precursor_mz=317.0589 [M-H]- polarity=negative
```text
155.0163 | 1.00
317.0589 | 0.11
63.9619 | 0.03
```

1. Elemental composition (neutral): C15H14N2O4S
2. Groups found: amide; sulfone; nitrile; benzene ring; furan
3. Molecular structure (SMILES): Cc1oc(NC(=O)CS(=O)(=O)c2ccccc2)c(C#N)c1C
4. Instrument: Orbitrap ID-X
5. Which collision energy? NCE 20%
